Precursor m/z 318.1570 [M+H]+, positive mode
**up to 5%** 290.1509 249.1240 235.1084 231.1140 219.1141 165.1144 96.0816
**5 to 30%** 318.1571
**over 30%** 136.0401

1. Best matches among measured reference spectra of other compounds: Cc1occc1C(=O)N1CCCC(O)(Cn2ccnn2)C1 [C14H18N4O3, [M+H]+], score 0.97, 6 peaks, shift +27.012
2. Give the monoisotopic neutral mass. 317.1488
3. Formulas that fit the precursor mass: C13H24N3O4P (-2.3 ppm), C15H19N5O3 (+2.9 ppm), C12H23N5O3S (-7.7 ppm); 32 CHNOPSFCl formulas within 10 ppm
4. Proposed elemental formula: C15H19N5O3
5. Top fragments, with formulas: 219.1141 C12H15N2O2+, 136.0401 C7H6NO2+, 96.0816 C6H10N+
6. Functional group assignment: amide; alcohol; methoxy; pyridine; piperidine
7. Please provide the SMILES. C(n1ccnn1)C1(O)CCCN(C(=O)c2cccnc2OC)C1
8. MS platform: Bruker timsTOF Pro 2
9. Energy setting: 20 eV
10. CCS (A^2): 170.4
